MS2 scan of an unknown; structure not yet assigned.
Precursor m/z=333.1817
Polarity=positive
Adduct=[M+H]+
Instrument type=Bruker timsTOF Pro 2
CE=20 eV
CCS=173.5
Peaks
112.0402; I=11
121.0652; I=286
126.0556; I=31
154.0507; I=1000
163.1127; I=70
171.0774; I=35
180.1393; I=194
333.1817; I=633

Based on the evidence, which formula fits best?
C18H24N2O4
Which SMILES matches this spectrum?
COc1ccc(CCC(C)NC(=O)CCN2C(=O)CCC2=O)cc1
Annotated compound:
3-(2,5-dioxopyrrolidin-1-yl)-N-[4-(4-methoxyphenyl)butan-2-yl]propanamide
